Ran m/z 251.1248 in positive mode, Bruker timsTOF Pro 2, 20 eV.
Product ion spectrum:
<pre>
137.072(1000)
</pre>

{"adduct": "[M+H]+", "candidate_formulas": "C10H14N6O2 (-1.2 ppm), C7H15FN6O3 (-5.8 ppm), C12H23ClOS (+6.8 ppm), C18H15F (+7.0 ppm); 16 CHNOPSFCl formulas within 10 ppm", "formula": "C10H14N6O2", "fragments": "137.072 C7H9N2O+", "smiles": "CCc1nn(C)cc1C(=O)Nc1n[nH]c(OC)n1"}
